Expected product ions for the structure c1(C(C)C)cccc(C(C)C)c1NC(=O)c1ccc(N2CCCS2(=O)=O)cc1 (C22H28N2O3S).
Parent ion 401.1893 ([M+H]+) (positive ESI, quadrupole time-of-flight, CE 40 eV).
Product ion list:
106.066:0.06[C7H8N+] 132.045:0.03[C8H6NO+] 224.038:1.00[C10H10NO3S+] 226.036:0.06 317.096:0.42[C16H17N2O3S+] 319.095:0.03 359.143:0.08[C19H23N2O3S+]
